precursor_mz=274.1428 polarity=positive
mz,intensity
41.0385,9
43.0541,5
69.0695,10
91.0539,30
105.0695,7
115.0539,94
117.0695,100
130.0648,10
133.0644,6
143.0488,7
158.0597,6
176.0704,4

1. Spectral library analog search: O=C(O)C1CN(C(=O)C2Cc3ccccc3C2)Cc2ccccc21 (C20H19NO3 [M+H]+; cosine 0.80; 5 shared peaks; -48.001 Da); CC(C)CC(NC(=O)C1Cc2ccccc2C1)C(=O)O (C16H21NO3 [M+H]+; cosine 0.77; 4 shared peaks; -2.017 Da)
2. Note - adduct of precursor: [M+H]+
3. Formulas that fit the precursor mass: C11H20ClN5O (-0.4 ppm), C16H19NO3 (-3.6 ppm), C7H21FN5O3P (-4.0 ppm); 8 CHNOPSFCl formulas within 5 ppm
4. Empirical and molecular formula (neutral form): C16H19NO3
5. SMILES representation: CCC1(C(=O)N2CCc3c(cccc3C(=O)O)C2)CC1
6. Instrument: Orbitrap ID-X
7. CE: NCE 60
